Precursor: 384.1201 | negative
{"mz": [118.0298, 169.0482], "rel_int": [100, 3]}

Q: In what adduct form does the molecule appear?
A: [M+HCOO]-
Q: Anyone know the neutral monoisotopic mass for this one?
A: 339.1219
Q: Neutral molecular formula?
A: C18H17N3O4
Q: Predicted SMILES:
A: CNC(=O)C1CN(C(=O)c2ccc(COc3ccccc3C#N)o2)C1
Q: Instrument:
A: Bruker timsTOF Pro 2
Q: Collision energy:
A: 60 eV
Q: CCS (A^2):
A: 188.7
